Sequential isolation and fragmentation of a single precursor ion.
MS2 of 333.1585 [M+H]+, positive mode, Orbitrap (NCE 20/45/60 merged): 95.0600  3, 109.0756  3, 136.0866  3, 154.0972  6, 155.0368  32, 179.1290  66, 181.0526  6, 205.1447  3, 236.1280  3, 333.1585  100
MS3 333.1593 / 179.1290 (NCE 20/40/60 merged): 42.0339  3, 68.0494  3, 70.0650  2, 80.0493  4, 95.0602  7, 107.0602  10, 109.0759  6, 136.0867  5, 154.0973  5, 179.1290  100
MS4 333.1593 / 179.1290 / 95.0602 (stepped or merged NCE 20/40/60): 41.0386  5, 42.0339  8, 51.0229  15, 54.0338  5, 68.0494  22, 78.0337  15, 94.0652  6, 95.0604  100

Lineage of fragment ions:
C16H22ClN6+, minus C7H7ClN2 gives C9H15N4+, minus C4H8N2 gives C5H7N2+
Q: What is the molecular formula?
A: C16H21ClN6
Q: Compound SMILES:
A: Cc1cc(N(C)C)nc(N2CCN(c3ccc(Cl)cn3)CC2)n1
